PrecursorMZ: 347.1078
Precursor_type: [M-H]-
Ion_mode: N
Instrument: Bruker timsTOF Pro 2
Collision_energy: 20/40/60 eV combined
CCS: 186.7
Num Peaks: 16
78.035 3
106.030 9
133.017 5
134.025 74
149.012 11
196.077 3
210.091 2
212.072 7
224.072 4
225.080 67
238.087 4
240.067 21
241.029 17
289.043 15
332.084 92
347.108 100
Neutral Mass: 348.1144
Precursor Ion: C17H19N2O4S-
Fragments: 332.084 C16H16N2O4S-, 241.029 C9H9N2O4S-, 238.087 C15H12NO2-, 225.080 C14H11NO2-, 224.072 C14H10NO2-, 196.077 C13H10NO-
Neutral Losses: CH3 (a methyl radical) to 332.084
Formula: C17H20N2O4S
Rdbe: 9
Groups: amide, methoxy, sulfonamide, benzene ring
Smiles: COc1ccc(NC(=O)c2cccc(C)c2)cc1S(=O)(=O)N(C)C
